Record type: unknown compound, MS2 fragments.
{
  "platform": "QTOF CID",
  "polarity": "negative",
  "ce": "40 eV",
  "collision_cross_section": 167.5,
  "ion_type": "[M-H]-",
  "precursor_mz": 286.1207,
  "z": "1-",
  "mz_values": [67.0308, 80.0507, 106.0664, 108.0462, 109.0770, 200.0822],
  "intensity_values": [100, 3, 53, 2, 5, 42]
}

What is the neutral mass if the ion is [M-H]-? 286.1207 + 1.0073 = 287.1280 Da.
Mass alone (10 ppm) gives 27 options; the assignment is C15H17N3O3, error +3.4 ppm, RDBE 9.
The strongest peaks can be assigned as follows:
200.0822 C11H10N3O-, loss of C4H6O2
109.0770 C6H9N2-, loss of C9H7NO3
106.0664 C7H8N-, loss of C8H8N2O3
67.0308 C3H3N2-, loss of C12H13NO3
Which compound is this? 2-methyl-5-[1-(propan-2-yl)-1H-pyrazole-4-amido]benzoic acid, C15H17N3O3, SMILES c1(C(=O)O)cc(NC(=O)c2cnn(C(C)C)c2)ccc1C.
